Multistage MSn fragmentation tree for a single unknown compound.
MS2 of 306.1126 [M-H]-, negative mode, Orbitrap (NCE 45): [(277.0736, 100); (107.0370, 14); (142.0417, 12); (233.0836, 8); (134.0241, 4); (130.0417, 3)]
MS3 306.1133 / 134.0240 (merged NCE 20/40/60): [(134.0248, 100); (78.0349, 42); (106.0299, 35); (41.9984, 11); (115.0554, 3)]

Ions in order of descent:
C19H16NO3-, minus C12H12O gives C7H4NO2-
{"formula": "C19H17NO3", "smiles": "CCOc1ccc(NC(=O)c2cc3ccccc3cc2O)cc1"}
